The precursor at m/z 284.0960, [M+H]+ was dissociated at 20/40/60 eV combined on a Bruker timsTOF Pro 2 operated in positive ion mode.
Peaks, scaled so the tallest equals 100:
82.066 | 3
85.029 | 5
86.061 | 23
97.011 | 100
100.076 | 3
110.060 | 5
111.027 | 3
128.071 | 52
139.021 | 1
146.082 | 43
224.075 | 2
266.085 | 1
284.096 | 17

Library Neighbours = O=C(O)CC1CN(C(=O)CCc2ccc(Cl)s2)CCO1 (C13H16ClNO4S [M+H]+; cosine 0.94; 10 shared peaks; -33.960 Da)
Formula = C13H17NO4S
Fragments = 146.082 C6H12NO3+; 128.071 C6H10NO2+; 110.060 C6H8NO+; 97.011 C5H5S+; 86.061 C4H8NO+
Name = 2-{4-[3-(thiophen-2-yl)propanoyl]morpholin-2-yl}acetic acid
Smiles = O=C(O)CC1CN(C(=O)CCc2cccs2)CCO1
